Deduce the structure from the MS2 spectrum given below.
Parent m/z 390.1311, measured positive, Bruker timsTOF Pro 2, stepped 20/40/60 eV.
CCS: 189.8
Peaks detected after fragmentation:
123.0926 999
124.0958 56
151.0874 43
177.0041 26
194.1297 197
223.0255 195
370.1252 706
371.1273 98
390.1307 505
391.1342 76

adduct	[M+H]+
neutral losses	FH (hydrogen fluoride) to 370.1252
formula	C16H19ClF3N5O
smiles	n1cc(C(F)(F)F)cc(Cl)c1NCCNC(=O)Cc1c(C)nn(C)c1C
